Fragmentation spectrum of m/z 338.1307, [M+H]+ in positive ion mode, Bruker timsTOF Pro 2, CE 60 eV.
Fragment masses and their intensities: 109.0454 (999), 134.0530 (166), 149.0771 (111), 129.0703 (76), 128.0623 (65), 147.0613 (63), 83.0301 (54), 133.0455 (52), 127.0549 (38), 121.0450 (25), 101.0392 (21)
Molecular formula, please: C19H16FN3O2
What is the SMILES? N#Cc1ccc(NC(=O)C(=O)N2CCC(c3cccc(F)c3)C2)cc1
